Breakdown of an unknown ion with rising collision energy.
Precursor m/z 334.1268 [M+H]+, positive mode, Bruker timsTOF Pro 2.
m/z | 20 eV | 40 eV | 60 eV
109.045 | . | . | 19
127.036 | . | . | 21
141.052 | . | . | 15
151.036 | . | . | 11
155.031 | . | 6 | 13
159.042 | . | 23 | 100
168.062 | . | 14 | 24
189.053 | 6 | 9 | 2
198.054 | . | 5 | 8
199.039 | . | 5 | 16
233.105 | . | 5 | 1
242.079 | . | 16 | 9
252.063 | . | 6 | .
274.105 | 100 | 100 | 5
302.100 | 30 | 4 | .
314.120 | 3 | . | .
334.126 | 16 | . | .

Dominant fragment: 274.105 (C13H15F3NO2+) at low energy, 159.042 (C8H6F3+) at high energy.
Main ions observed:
302.100 C14H15F3NO3+; 274.105 C13H15F3NO2+; 242.079 C12H11F3NO+; 168.062 C9H8F2N+; 159.042 C8H6F3+; 155.031 C8H5F2O+; 151.036 C9H5F2+; 127.036 C7H5F2+
Best-fit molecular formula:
C15H18F3NO4
Predicted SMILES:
COC(C(=O)N1CC(O)C(OC)C1)c1ccccc1C(F)(F)F
